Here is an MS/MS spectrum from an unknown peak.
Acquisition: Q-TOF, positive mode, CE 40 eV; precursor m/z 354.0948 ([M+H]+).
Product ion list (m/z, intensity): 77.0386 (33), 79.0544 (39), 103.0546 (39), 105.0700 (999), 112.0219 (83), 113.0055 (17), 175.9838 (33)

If [M+H]+ is correct, the neutral compound is 354.0948 - 1.0073 = 353.0875 Da.
Accurate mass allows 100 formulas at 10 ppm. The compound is C15H19N3O3S2 (+2.1 ppm, 8 rings plus double bonds).
Sub-formulas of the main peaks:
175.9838 C5H6NO2S2+, loss of C10H14N2O
112.0219 C5H6NS+, loss of C10H14N2O3S
105.0700 C8H9+, loss of C7H11N3O3S2
103.0546 C8H7+, loss of C7H13N3O3S2
79.0544 C6H7+, loss of C9H13N3O3S2
77.0386 C6H5+, loss of C9H15N3O3S2; phenyl
Fragment-to-structure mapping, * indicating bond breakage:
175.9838 *Cc1ccc(S(N)(=O)=O)s1
112.0219 *NCc1ccc(*)s1
105.0700 *Cc1ccc(C)cc1
103.0546 *Cc1ccc(C)cc1
Final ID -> Cc1ccc(CN(C)C(=O)NCc2ccc(S(N)(=O)=O)s2)cc1 | C15H19N3O3S2
